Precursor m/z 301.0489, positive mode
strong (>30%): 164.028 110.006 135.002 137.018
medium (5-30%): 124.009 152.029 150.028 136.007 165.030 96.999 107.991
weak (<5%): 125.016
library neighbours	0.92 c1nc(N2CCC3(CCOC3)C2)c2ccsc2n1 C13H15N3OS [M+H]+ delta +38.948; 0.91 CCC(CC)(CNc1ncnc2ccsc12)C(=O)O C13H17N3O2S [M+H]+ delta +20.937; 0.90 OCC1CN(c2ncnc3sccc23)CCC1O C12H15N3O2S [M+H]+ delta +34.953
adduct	[M+H]+
neutral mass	300.0405
formula	C10H7F3N6S
smiles	FC(F)(F)c1n[nH]c(CNc2ncnc3sccc23)n1
instrument	Bruker timsTOF Pro 2
collision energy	60 eV
ccs	164.6
